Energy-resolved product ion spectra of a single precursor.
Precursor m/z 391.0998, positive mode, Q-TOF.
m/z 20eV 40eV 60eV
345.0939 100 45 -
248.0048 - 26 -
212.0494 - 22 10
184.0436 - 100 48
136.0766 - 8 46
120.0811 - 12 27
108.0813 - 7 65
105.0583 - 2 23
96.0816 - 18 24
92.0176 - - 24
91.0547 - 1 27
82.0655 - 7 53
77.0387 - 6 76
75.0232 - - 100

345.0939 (C14H21N2O4S2+) dominates at low energy and 75.0232 (C6H3+) at high energy.
Adduct: [M+H]+
Fragments: 345.0939 C14H21N2O4S2+; 248.0048 C8H10NO4S2+; 184.0436 C8H10NO2S+; 108.0813 C7H10N+; 105.0583 C7H7N+; 96.0816 C6H10N+; 92.0176 C2H6NOS+; 91.0547 C7H7+
Formula: C15H22N2O6S2
Smiles: CC1CC(C(=O)O)CN(S(=O)(=O)c2ccc(S(=O)(=O)N(C)C)cc2)C1
